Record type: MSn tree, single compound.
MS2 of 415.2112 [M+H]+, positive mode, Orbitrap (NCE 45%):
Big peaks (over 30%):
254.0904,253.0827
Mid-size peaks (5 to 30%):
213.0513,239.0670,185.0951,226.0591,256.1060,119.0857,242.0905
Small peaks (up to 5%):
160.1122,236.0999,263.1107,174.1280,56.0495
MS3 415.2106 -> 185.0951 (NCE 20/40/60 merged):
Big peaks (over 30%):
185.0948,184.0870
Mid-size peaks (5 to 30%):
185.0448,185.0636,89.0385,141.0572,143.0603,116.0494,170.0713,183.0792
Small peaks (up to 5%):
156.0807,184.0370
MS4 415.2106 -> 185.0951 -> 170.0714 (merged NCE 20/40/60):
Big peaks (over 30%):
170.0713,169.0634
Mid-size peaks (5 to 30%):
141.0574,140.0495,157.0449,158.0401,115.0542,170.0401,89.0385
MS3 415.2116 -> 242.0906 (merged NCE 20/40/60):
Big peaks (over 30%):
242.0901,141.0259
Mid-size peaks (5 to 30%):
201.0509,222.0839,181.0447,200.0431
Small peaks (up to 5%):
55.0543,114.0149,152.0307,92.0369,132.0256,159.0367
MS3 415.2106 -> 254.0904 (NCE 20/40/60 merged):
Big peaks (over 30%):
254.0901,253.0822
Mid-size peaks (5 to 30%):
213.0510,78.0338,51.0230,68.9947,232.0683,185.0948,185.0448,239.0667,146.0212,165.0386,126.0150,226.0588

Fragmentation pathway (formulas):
C23H26F3N4+ -(C12H15F3N)-> C11H11N3+ -(CH3)-> C10H8N3+
C23H26F3N4+ -(C12H15N)-> C11H11F3N3+
C23H26F3N4+ -(C11H15N)-> C12H11F3N3+
Top-ranked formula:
C23H25F3N4
Deduced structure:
FC(F)(F)c1c(CN2CCC(c3ccccc3)CC2)ccn2c(CC3CC3)nnc12
